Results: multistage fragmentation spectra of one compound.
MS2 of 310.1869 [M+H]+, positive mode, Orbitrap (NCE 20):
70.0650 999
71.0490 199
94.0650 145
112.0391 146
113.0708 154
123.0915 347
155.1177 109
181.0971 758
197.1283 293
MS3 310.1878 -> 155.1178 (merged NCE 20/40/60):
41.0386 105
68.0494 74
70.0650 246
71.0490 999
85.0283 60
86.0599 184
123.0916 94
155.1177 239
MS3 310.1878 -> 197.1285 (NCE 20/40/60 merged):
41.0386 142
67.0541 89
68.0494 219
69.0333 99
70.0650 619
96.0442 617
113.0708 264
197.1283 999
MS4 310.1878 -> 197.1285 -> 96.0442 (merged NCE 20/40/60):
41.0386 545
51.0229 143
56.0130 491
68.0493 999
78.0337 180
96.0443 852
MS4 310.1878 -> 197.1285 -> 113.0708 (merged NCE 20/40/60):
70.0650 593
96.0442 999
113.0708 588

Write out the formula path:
C14H24N5O3+ -(C6H9N3O2)-> C8H15N2O+
C14H24N5O3+ -(C4H7N3O)-> C10H17N2O2+ -(C5H11NO)-> C5H6NO+
C14H24N5O3+ -(C4H7N3O)-> C10H17N2O2+ -(C5H8O)-> C5H9N2O+
Which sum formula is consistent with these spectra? C14H23N5O3
Predicted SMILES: COCc1cn(C2CCN(C(=O)NC3CCOCC3)C2)nn1
